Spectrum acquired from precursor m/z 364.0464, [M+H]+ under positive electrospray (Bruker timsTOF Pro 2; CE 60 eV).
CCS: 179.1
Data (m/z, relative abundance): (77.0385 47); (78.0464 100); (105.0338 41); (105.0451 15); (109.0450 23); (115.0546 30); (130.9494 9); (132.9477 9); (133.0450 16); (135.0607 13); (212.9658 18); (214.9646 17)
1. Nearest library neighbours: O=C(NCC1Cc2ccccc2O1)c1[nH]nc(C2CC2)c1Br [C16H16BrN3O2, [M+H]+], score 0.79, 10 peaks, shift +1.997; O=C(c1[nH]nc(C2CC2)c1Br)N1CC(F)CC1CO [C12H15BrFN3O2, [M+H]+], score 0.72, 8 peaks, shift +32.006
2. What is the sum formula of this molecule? C16H15BrFN3O
3. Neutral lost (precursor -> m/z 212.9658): C9H10FN
4. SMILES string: O=C(NC1CC1c1cccc(F)c1)c1[nH]nc(C2CC2)c1Br
